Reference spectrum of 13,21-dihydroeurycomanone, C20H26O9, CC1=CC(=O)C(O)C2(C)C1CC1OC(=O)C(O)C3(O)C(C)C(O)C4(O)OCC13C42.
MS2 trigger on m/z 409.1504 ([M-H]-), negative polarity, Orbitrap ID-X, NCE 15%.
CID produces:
strong (>30%): 289.144 [C17H21O4-] 317.138 [C18H21O5-] 361.128 [C19H21O7-] 391.139 [C20H23O8-]
medium (5-30%): 277.107 [C15H17O5-] 365.159 [C19H25O7-] 409.149 [C20H25O9-]
